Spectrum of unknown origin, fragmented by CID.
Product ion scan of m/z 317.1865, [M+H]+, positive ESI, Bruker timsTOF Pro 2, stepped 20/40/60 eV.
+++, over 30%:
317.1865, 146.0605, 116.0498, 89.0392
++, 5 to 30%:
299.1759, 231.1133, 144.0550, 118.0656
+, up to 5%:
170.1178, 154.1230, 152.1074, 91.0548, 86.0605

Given [M+H]+, one obtains M = 317.1865 - 1.0073 = 316.1792 Da.
We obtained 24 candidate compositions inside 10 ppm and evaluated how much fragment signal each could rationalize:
C9H26FN6O3P +1.3 ppm, 54%
C18H24N2O3 +1.7 ppm, 85%
C16H21FN6 -6.2 ppm, 43%
best_formula=C18H24N2O3 ppm_error=+1.7 rdbe=8
Breaking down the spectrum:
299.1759 C18H23N2O2+, loss of water (H2O)
231.1133 C13H15N2O2+, loss of C5H10O
146.0605 C9H8NO+, loss of C9H17NO2
118.0656 C8H8N+, loss of C10H17NO3
116.0498 C8H6N+, loss of C10H19NO3
89.0392 C7H5+, loss of C11H20N2O3
86.0605 C4H8NO+, loss of C14H17NO2
Record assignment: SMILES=COc1ccc(C#N)cc1CN1CCOCC1C1CCCC1O; formula=C18H24N2O3
